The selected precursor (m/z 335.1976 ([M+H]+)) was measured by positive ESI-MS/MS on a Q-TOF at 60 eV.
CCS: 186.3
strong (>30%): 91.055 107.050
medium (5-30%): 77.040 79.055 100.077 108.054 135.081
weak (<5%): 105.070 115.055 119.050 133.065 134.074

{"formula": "C18H26N2O4", "diagnostic_ions": "91.055 = benzyl/tropylium; 77.040 = phenyl", "smiles": "CCOc1ccccc1C(CC)NC(=O)CN1CCCC1C(=O)O"}
